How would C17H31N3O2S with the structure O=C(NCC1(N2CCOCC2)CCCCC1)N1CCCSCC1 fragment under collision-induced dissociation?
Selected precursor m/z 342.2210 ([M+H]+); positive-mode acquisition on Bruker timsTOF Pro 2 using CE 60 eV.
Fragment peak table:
1) mz 73.011 abund 11 = C3H5S+
2) mz 75.027 abund 13 = C3H7S+
3) mz 88.076 abund 13 = C4H10NO+
4) mz 90.038 abund 32 = C3H8NS+
5) mz 95.086 abund 8 = C7H11+
6) mz 101.042 abund 21 = C5H9S+
7) mz 118.069 abund 100 = C5H12NS+
CCS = 178.4
